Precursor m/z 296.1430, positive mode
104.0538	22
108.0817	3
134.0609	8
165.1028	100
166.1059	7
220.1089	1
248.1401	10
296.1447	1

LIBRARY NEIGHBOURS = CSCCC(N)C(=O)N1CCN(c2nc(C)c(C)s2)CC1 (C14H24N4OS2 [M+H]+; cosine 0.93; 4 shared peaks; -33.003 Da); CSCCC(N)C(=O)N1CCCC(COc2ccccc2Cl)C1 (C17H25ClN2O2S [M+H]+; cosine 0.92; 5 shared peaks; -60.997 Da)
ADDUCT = [M+H]+
NEUTRAL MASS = 295.1354
CANDIDATE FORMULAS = C14H21N3O2S (+0.9 ppm), C13H23ClFNO3 (+2.3 ppm), C13H26ClNO2S (-5.3 ppm), C12H20F3N3S (+9.2 ppm); 23 CHNOPSFCl formulas within 10 ppm
FORMULA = C14H21N3O2S
FRAGMENTS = 248.1401 C13H18N3O2+; 165.1028 C9H13N2O+; 104.0538 C4H10NS+
NEUTRAL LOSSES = CH4S (methanethiol) to 248.1401
RDBE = 6
SMILES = CNC(=O)c1ccc(NC(=O)C(N)CCSC)c(C)c1
INSTRUMENT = Bruker timsTOF Pro 2
COLLISION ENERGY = 20 eV
CCS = 177.5
